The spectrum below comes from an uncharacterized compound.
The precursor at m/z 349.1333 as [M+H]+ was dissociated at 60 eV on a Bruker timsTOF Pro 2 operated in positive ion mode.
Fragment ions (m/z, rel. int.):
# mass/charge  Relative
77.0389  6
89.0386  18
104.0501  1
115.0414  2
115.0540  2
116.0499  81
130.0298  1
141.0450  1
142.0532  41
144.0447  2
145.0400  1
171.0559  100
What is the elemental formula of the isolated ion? C16H21N4O3S+
What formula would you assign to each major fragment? 171.0559 C10H7N2O+, 77.0389 C6H5+
Interpret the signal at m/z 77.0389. C6H5+
Loss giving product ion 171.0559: C6H14N2O2S
Identify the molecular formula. C16H20N4O3S
Assigned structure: CCS(=O)(=O)N1CCN(C(=O)c2ccn(-c3ccccc3)n2)CC1
